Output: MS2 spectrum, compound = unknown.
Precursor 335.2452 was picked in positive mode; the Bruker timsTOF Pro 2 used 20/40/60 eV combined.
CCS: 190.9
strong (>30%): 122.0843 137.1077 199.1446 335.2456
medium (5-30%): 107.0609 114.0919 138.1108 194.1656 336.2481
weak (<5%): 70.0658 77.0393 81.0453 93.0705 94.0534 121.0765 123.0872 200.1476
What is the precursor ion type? [M+H]+
Exact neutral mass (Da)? 334.2369
Give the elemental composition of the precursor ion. C18H31N4O2+
Peak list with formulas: 199.1446 C10H19N2O2+; 137.1077 C8H13N2+; 122.0843 C7H10N2+
Assign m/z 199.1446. C10H19N2O2+
Name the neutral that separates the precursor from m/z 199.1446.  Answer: C8H12N2
Diagnostic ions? 70.0658 = pyrrolinium (proline/pyrrolidine immonium)
Give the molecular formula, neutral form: C18H30N4O2
Double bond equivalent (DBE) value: 6
What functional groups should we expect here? lactam; tertiary amine; pyrazole
Structural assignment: O1CCC(N2CCC(N(C)Cc3cc(C(C)(C)C)[nH]n3)C2=O)CC1
